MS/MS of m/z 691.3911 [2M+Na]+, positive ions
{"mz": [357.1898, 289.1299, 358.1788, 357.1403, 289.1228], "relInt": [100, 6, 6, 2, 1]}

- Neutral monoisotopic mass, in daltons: 334.2005
- Formula: C17H26N4O3
- Annotated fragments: 357.1898 C17H26N4NaO3+, 289.1299 C14H17N4O3+
- Substructure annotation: amide, methoxy, pyrrolidine, pyrazole
- Propose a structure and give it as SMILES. N(C)C(=O)C1(COC)CCCN1C(=O)c1ccnn1C1CCCC1
- MS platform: Bruker timsTOF Pro 2
- Collision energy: 60 eV
- Collision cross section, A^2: 255.3
